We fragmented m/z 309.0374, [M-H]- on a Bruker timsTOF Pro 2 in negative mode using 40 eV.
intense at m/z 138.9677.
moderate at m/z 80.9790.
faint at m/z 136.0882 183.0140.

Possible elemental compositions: C7H13F3N2O6S (+0.1 ppm), C13H14N2O3S2 (+0.3 ppm), C10H10ClF3N4O2 (+0.8 ppm), C13H6N6O4 (-1.2 ppm), C10H15FN2O4S2 (-3.4 ppm); 85 CHNOPSFCl formulas within 10 ppm. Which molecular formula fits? C13H14N2O3S2. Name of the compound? 2-(4-{thieno[3,2-b]thiophene-2-carbonyl}piperazin-1-yl)acetic acid. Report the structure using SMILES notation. O=C(O)CN1CCN(C(=O)c2cc3sccc3s2)CC1.
